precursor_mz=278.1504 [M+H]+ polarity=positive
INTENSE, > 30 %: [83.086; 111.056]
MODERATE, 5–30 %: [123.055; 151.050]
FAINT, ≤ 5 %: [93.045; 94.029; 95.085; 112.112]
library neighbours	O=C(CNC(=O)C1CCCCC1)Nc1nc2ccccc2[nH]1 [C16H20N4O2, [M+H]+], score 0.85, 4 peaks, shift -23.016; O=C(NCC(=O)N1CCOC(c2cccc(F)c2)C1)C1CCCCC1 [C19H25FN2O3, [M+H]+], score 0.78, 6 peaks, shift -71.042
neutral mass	277.1426
formula	C14H19N3O3
smiles	O=C(CNC(=O)C1CCCCC1)Nc1ncccc1O
instrument	Bruker timsTOF Pro 2
collision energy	40 eV
ccs	167.8
